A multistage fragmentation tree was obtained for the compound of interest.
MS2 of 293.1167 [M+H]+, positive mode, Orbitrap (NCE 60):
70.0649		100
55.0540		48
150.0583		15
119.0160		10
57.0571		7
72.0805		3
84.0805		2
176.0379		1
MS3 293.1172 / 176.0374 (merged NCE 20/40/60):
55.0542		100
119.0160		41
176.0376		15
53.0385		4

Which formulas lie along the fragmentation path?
C11H21N2O5S+, minus C5H11NO2 gives C6H10NO3S+
Assigned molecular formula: C11H20N2O5S
Proposed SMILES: CC(C)C(NC(=O)N(C)C1CCS(=O)(=O)C1)C(=O)O
